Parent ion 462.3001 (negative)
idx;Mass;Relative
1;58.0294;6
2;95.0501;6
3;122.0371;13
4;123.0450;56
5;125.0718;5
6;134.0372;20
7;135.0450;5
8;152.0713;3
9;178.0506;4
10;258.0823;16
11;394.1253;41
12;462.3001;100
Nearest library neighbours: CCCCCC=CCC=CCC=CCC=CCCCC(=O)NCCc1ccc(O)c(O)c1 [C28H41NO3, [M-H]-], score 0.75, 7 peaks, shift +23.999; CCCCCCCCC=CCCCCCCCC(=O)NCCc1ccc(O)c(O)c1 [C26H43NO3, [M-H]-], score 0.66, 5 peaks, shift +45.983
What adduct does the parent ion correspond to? [M-H]-
Formula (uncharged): C30H41NO3
Which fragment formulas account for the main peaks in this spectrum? 134.0372 C8H6O2-; 123.0450 C7H7O2-; 122.0371 C7H6O2-
Elucidated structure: CCC=CCC=CCC=CCC=CCC=CCC=CCCC(=O)NCCc1ccc(O)c(O)c1
Compound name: dopamine-C22:6
Instrument: Orbitrap ID-X, MSn scans merged into one pseudo-MS2
Collision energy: stepped or merged NCE 20/40/45/60
